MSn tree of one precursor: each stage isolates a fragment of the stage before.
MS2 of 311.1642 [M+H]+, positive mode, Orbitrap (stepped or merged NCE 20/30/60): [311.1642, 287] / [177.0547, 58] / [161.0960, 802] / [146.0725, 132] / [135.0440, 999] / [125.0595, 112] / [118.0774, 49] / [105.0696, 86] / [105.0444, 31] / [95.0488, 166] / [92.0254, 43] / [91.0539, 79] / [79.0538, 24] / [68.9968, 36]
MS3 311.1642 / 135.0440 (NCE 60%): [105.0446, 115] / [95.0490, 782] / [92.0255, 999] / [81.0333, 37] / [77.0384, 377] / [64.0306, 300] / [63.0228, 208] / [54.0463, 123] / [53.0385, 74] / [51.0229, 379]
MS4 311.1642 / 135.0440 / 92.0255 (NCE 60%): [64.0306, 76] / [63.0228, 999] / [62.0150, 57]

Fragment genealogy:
C20H23O3+, minus C12H16O gives C8H7O2+, minus C2H3O gives C6H4O+
{"formula": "C20H22O3", "class": "Phenylpropanoids and polyketides > Linear 1,3-diarylpropanoids > Chalcones and dihydrochalcones", "smiles": "C(C)(C)(C)c1ccc(C(=O)CC(=O)c2ccc(OC)cc2)cc1", "name": "Avobenzone"}
